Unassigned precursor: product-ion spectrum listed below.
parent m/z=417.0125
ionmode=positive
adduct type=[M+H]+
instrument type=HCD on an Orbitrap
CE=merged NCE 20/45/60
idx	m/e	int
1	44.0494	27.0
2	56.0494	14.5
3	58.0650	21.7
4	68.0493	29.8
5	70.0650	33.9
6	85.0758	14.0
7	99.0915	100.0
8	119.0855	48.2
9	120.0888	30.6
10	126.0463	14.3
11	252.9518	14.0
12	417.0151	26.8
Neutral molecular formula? C15H17IN2O2S. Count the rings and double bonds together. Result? 8. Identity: ML-7. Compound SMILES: O=S(=O)(c1cccc2c(I)cccc12)N1CCCNCC1.
